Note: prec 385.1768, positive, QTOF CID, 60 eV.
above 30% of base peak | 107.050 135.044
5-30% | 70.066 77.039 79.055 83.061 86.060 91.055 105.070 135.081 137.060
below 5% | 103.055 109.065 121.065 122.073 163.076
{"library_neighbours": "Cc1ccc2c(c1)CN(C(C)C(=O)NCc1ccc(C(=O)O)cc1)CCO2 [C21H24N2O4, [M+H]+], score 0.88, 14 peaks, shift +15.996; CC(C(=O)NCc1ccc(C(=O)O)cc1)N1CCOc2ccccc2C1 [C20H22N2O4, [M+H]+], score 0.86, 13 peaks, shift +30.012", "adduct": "[M+H]+", "formula": "C21H24N2O5", "fragments": "135.044 C8H7O2+, 107.050 C7H7O+, 105.070 C8H9+", "groups": "carboxylic acid; amide; methoxy; tertiary amine; benzene ring", "smiles": "COc1ccc2c(c1)OCCN(C(C)C(=O)NCc1ccc(C(=O)O)cc1)C2"}
